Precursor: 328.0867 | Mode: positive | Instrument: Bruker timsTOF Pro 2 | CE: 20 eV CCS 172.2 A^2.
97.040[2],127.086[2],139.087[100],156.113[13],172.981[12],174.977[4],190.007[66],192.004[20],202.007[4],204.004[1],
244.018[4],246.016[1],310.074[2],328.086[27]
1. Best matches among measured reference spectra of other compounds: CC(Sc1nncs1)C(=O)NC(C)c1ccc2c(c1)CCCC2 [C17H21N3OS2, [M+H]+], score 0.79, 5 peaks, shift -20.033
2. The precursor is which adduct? [M+H]+
3. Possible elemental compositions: C14H15ClFN3O3 (+2.5 ppm), C9H16Cl2FN7O (+5.1 ppm), C11H16ClF6NO (-9.3 ppm), C19H15ClFNO (-9.8 ppm); 72 CHNOPSFCl formulas within 10 ppm
4. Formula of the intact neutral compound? C14H15ClFN3O3
5. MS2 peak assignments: 190.007 C7H6ClFNO2+, 156.113 C7H14N3O+, 139.087 C7H11N2O+
6. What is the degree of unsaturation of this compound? 8
7. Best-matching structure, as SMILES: CC(C)c1noc(CCNC(=O)c2cc(F)cc(Cl)c2O)n1
